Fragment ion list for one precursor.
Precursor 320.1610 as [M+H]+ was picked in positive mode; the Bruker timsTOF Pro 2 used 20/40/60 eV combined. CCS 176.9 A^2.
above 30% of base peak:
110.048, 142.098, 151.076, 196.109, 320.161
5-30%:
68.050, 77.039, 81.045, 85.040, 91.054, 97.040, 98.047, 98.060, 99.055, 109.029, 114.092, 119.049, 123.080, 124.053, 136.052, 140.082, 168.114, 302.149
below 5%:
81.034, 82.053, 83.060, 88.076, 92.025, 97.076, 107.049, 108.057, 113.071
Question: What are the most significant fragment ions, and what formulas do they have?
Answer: 196.109 C9H14N3O2+; 151.076 C9H11O2+; 142.098 C6H12N3O+; 140.082 C6H10N3O+; 110.048 C5H6N2O+
Question: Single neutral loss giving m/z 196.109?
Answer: C7H8O2
Question: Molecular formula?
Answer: C16H21N3O4
Question: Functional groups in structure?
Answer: amide, methoxy, urea, benzene ring, piperazine
Question: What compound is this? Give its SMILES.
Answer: COc1ccc(OC(C)C(=O)N2CCN3C(=O)NCC3C2)cc1
